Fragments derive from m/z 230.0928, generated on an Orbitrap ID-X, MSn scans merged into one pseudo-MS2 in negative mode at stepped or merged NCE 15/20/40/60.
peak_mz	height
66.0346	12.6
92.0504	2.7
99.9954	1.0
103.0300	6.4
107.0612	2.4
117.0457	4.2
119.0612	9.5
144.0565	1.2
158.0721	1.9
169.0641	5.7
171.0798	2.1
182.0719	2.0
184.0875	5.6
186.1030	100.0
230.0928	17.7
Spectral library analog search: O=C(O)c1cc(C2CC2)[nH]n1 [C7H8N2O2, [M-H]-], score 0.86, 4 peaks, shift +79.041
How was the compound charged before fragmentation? [M-H]-
Neutral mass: 231.1008
Neutral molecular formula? C12H13N3O2
Interpreted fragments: 186.1030 C11H12N3-; 184.0875 C11H10N3-; 169.0641 C10H7N3-; 117.0457 C7H5N2-
Can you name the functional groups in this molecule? carboxylic acid, pyridine, pyrazole
Identify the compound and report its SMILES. Cc1cnc2c(c1)c(C1CC1)nn2CC(=O)O
